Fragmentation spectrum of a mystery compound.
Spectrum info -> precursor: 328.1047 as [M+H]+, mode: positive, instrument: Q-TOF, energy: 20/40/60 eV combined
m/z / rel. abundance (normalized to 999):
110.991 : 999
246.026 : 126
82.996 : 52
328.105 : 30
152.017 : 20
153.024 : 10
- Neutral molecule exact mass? 327.0963
- Report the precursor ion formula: C15H22NO3S2+
- Top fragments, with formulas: 246.026 C9H12NO3S2+; 110.991 C5H3OS+; 82.996 C4H3S+
- State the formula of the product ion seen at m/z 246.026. C9H12NO3S2+
- Which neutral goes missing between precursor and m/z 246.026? C6H10
- MolecularFormula: C15H21NO3S2
- RDB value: 6
- Present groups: amide; thiophene
- Tentative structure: O=C(c1ccsc1)N(C1CCCCC1)C1CCS(=O)(=O)C1
